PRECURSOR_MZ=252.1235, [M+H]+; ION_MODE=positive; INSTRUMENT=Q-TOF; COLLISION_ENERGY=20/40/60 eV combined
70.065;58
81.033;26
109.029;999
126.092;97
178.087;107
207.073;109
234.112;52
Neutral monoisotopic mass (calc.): 251.1158. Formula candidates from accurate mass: C13H17NO4 (+1.9 ppm), C8H18ClN5O2 (+5.3 ppm), C11H22FNS2 (-6.2 ppm); 9 CHNOPSFCl formulas within 10 ppm. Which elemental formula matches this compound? C13H17NO4. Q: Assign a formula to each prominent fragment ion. 234.112 C13H16NO3+; 178.087 C10H12NO2+; 126.092 C7H12NO+; 109.029 C6H5O2+; 70.065 C4H8N+. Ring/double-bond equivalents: 6. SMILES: Cc1ccoc1C(=O)N(CC(C)C(=O)O)C1CC1.
